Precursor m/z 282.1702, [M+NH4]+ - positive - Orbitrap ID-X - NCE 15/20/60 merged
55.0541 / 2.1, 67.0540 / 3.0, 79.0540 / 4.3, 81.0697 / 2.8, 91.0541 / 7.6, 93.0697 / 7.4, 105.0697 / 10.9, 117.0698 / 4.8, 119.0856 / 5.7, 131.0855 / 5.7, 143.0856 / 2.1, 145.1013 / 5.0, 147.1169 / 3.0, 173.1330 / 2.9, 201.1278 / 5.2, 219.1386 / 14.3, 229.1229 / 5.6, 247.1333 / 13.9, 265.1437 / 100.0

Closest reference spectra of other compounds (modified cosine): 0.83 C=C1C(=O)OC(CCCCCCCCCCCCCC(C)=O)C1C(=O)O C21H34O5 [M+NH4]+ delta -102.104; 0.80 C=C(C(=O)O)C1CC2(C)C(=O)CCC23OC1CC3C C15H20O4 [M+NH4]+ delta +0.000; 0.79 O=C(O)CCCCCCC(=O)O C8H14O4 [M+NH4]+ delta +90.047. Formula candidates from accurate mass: C15H20O4 (+0.8 ppm), C10H21ClN4O2 (+4.1 ppm), C16H16N4 (-4.2 ppm), C9H21N4O3P (+4.7 ppm); 8 CHNOPSFCl formulas within 5 ppm. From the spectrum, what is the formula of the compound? C15H20O4. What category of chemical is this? Lipids and lipid-like molecules > Prenol lipids > Terpene lactones. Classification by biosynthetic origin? Terpenoids > Sesquiterpenoids. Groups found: lactone. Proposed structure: C=C1C(=O)OCC1CC=C(C)CC1CC(C)C(=O)O1. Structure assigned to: (4R)-3-methylidene-4-[(E)-3-methyl-4-(4-methyl-5-oxooxolan-2-yl)but-2-enyl]oxolan-2-one. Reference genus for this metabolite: Anthemis.
